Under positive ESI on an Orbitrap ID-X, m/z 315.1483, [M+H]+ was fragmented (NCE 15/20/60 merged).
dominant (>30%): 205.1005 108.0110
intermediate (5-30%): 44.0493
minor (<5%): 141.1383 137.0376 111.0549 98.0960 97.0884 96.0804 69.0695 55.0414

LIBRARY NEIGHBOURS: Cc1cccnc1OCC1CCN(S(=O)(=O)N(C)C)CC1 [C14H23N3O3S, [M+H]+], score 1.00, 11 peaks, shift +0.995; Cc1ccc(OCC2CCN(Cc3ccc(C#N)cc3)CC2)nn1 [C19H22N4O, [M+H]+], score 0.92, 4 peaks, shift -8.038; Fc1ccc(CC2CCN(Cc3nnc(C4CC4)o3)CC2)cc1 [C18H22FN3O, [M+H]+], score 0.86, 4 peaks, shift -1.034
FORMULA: C13H22N4O3S
FRAGMENTS: 205.1005 C8H17N2O2S+; 108.0110 C2H6NO2S+; 44.0493 C2H6N+
SMILES: Cc1ccc(OCC2CCN(S(=O)(=O)N(C)C)CC2)nn1
